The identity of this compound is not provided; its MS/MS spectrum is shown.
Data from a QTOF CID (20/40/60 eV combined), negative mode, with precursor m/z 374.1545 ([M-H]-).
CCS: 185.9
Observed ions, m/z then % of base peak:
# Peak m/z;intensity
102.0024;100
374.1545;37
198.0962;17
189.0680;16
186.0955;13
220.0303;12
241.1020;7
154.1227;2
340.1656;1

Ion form [M-H]-; neutral M computed as 374.1545 + 1.0073 = 375.1618.
With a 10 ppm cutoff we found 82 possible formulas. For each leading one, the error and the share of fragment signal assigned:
C19H25N3O3S +0.3 ppm, 100%
C12H31ClN5O2PS -1.8 ppm, 96%
C15H29F3NO2PS +2.4 ppm, 100%
C13H26N7O2PS +3.1 ppm, 100%
C12H22FN9O2S +4.4 ppm, 100%
Coverage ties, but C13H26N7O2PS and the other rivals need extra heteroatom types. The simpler C19H25N3O3S is right (+0.3 ppm; RDBE 9).
The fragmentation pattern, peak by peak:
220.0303 C10H8N2O2S-, loss of C9H16NO
198.0962 C10H16NOS-, loss of C9H8N2O2
189.0680 C10H9N2O2-, loss of C9H15NOS
186.0955 C9H16NOS-, loss of C10H8N2O2
102.0024 C3H4NOS-, loss of C16H20N2O2
For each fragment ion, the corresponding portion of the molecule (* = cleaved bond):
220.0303 *SCc1nc(-c2cccc(OC)c2)no1
198.0962 *CSCC(=O)NC1CCCCC1C
189.0680 *Cc1nc(-c2cccc(OC)c2)no1
186.0955 *SCC(=O)NC1CCCCC1C
It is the C19H25N3O3S compound drawn as COc1cccc(-c2noc(CSCC(=O)NC3CCCCC3C)n2)c1.
